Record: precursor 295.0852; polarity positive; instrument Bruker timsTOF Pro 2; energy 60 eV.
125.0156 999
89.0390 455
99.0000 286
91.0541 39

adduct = [M+H]+
neutral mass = 294.0771
formula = C14H15ClN2O3
precursor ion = C14H16ClN2O3+
smiles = COc1ccc(Cl)cc1CN(C)C(=O)c1cc(C)no1
